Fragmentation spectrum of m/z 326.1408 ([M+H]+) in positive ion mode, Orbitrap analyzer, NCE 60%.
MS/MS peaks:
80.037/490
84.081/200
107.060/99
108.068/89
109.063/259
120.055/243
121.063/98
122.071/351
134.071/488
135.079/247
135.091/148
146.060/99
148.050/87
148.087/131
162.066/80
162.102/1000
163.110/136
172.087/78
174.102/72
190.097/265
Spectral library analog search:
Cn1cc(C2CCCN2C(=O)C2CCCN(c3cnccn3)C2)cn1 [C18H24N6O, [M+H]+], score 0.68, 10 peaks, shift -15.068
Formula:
C17H16FN5O
What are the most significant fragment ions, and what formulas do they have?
162.102 C9H12N3+, 134.071 C7H8N3+, 80.037 C4H4N2+
Which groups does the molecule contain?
benzene ring, piperidine, pyrimidine, aryl fluoride
Write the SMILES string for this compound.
Fc1ccccc1-c1noc(-c2cncnc2N2CCCCC2)n1
